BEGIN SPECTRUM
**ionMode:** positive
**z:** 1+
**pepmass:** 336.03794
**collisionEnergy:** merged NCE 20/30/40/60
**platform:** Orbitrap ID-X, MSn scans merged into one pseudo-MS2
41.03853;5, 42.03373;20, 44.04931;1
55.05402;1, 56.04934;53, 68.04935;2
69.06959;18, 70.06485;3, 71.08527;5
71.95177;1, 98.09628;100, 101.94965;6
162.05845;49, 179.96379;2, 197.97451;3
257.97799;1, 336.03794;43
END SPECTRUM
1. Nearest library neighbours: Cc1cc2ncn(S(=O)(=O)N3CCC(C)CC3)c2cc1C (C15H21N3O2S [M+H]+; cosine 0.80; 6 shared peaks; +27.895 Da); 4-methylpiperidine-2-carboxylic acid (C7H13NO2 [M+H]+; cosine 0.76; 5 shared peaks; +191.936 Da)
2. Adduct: [M+H]+
3. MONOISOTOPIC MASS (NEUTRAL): 335.0303
4. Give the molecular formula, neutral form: C11H18BrN3O2S
5. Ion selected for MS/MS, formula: C11H19BrN3O2S+
6. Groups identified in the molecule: sulfonamide, piperidine, pyrazole, aryl bromide
7. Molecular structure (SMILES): Cc1nn(S(=O)(=O)N2CCC(C)CC2)c(C)c1Br
